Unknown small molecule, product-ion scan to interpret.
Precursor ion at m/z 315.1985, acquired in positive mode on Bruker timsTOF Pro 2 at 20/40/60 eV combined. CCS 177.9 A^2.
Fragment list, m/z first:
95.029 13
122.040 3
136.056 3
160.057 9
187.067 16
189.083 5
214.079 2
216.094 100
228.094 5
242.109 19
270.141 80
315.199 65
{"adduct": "[M+H]+", "neutral_mass": "314.1907", "precursor_ion": "C18H24FN4+", "fragments": "270.141 C16H17FN3+; 242.109 C14H13FN3+; 228.094 C13H11FN3+; 216.094 C12H11FN3+; 189.083 C11H10FN2+; 187.067 C11H8FN2+; 95.029 C6H4F+", "formula": "C18H23FN4", "rdbe": "9", "name": "N-ethyl-1-[6-(3-fluorophenyl)-4-methylpyridazin-3-yl]piperidin-4-amine", "smiles": "CCNC1CCN(c2nnc(-c3cccc(F)c3)cc2C)CC1"}
